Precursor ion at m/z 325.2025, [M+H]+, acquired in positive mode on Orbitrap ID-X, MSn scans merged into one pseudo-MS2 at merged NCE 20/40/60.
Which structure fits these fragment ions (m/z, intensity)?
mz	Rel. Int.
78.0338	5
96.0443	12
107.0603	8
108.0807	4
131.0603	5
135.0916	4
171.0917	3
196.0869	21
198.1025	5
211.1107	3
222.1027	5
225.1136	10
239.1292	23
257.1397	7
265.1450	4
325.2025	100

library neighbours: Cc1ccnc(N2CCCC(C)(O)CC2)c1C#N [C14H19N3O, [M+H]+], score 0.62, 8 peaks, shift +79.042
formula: C19H24N4O
precursor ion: C19H25N4O+
smiles: CC(C)C1CN(c2nc(-c3ccccn3)nc3c2CCC3)CCO1
name: 2-(propan-2-yl)-4-[2-(pyridin-2-yl)-5H,6H,7H-cyclopenta[d]pyrimidin-4-yl]morpholine
